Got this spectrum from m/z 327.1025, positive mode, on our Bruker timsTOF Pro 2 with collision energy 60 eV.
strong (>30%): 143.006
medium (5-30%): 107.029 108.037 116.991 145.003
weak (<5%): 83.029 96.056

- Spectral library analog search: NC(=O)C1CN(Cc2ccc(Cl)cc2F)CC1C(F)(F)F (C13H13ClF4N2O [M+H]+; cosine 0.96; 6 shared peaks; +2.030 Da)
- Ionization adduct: [M+H]+
- Which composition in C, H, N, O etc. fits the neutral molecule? C14H16ClFN4O2
- formula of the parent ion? C14H17ClFN4O2+
- Can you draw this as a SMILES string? CC(CO)NC(=O)Nc1ccnn1Cc1ccc(Cl)c(F)c1
- Compound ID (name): 1-{1-[(4-chloro-3-fluorophenyl)methyl]-1H-pyrazol-5-yl}-3-[(2S)-1-hydroxypropan-2-yl]urea
